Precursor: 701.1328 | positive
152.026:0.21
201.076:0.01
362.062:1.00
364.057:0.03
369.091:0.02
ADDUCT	[2M+Na]+
FORMULA	C14H17N3O3S2
NAME	N-(5-ethyl-1,3,4-thiadiazol-2-yl)-2,2-dimethyl-2,3-dihydro-1-benzofuran-7-sulfonamide
SMILES	CCc1nnc(NS(=O)(=O)c2cccc3c2OC(C)(C)C3)s1
INSTRUMENT	Bruker timsTOF Pro 2
COLLISION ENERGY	60 eV
CCS	249.9
